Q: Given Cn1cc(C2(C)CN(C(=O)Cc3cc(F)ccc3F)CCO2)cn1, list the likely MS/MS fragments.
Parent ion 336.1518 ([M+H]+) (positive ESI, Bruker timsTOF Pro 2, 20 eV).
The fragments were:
| 83.061 | 14 | = C4H7N2+
| 100.076 | 40 | = C5H10NO+
| 182.130 | 7 |
| 254.100 | 100 | = C13H14F2NO2+
| 336.152 | 34 | = C17H20F2N3O2+
Collision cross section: 166.7
